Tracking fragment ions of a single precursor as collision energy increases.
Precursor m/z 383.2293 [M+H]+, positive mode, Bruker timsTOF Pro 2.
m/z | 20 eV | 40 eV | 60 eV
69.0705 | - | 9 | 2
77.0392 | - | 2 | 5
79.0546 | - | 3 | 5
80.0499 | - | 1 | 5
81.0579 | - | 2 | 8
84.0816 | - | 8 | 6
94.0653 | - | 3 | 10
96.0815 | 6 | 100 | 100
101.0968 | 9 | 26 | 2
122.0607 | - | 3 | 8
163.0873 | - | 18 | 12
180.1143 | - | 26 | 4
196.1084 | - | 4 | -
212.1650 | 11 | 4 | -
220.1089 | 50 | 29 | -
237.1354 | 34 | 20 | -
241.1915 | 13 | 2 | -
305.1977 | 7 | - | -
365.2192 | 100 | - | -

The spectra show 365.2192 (C18H29N4O4+) as the strongest signal at low energy, with 96.0815 (C6H10N+) taking its place at high energy.
{"fragments": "365.2192 C18H29N4O4+, 241.1915 C13H25N2O2+, 237.1354 C11H17N4O2+, 220.1089 C11H14N3O2+, 212.1650 C12H22NO2+, 180.1143 C9H14N3O+, 163.0873 C9H11N2O+, 101.0968 C6H13O+", "formula": "C18H30N4O5", "smiles": "COC(CC(C)C)C(=O)NCC1(O)CCN(C(=O)Cc2nonc2C)CC1", "name": "N-({4-hydroxy-1-[2-(4-methyl-1,2,5-oxadiazol-3-yl)acetyl]piperidin-4-yl}methyl)-2-methoxy-4-methylpentanamide"}
